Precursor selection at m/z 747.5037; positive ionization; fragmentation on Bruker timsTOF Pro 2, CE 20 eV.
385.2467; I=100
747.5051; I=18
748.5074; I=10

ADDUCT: [2M+Na]+
FORMULA: C21H34N2O3
PRECURSOR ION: C42H68N4NaO6+
